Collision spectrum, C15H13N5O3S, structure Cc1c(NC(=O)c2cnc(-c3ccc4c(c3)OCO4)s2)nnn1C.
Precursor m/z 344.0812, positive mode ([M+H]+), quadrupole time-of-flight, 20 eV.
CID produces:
abundant: 203.0986	206.0278	232.0069	316.0750	344.0814
less abundant: 204.0125	205.0199	234.0100	257.0385	261.0313	326.0709
Collision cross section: 181.6
